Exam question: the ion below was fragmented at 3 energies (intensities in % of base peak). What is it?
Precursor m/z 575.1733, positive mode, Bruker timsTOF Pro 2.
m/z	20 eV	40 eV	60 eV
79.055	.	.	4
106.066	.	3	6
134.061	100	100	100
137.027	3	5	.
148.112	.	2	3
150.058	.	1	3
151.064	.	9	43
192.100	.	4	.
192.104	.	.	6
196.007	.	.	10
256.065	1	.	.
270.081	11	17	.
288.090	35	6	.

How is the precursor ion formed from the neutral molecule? [2M+H]+. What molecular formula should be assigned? C12H17NO5S. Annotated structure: COC(C)CS(=O)(=O)Nc1ccc(C(=O)O)cc1C. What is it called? 4-(2-methoxypropanesulfonamido)-3-methylbenzoic acid.
